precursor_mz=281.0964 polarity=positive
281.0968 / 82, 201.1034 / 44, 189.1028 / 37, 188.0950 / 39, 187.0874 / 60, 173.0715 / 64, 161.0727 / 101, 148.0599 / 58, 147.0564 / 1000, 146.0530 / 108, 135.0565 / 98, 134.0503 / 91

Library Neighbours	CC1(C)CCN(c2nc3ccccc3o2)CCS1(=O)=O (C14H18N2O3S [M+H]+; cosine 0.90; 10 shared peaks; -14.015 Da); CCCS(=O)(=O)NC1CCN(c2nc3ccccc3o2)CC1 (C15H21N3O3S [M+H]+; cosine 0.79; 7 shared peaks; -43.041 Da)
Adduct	[M+H]+
Formula	C13H16N2O3S
Smiles	CC1CCN(c2nc3ccccc3o2)CCS1(=O)=O
Instrument	Bruker timsTOF Pro 2
Collision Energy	40 eV
